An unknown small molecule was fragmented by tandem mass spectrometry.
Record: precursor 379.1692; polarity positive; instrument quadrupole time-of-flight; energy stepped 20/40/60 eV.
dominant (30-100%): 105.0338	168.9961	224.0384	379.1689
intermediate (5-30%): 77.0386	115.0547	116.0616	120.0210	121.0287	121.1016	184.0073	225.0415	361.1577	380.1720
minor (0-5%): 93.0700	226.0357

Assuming [M+H]+, subtracting the adduct gives 379.1692 - 1.0073 = 378.1619 Da for the neutral.
Taking C19H26N2O4S from the 96 candidates at 10 ppm (+1.6 ppm error, RDBE 8).
Can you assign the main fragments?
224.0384 C10H10NO3S+, loss of C9H17NO
168.9961 C7H5O3S+, loss of C12H22N2O
121.0287 C7H5O2+, loss of C12H22N2O2S
105.0338 C7H5O+, loss of C12H22N2O3S; benzoyl
77.0386 C6H5+, loss of C13H22N2O4S; phenyl
Which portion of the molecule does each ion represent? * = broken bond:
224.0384 *C(=O)c1cccc(S(=O)(=O)NCC=C)c1
168.9961 *C(=O)c1cccc(S(*)(=O)=O)c1
105.0338 *C(=O)c1cccc(*)c1
77.0386 *c1cccc(*)c1
Our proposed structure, C=CCNS(=O)(=O)c1cccc(C(=O)N2CCC(C3CCCO3)CC2)c1, matches the formula C19H26N2O4S.
